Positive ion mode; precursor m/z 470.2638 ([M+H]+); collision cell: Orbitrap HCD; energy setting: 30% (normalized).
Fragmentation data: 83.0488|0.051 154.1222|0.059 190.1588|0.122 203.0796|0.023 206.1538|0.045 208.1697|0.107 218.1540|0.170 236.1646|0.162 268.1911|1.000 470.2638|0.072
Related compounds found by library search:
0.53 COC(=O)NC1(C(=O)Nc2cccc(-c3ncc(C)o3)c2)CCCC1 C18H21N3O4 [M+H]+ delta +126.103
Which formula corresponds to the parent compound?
C24H34F3N3O3
Predicted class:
Organic acids and derivatives > Carboxylic acids and derivatives > Amino acids, peptides, and analogues
Elucidated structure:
COC1COCCC1NC1CCC(C(=O)N2CCc3ncc(C(F)(F)F)cc3C2)(C(C)C)C1
